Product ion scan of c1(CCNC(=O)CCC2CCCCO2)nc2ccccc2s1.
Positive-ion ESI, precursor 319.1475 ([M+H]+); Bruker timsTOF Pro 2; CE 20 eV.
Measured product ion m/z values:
strong (>30%): 319.148 [C17H23N2O2S+] 162.038 [C9H8NS+] 141.092 [C8H13O2+]
medium (5-30%): 179.065 [C9H11N2S+] 158.119 [C8H16NO2+] 123.081 [C8H11O+]
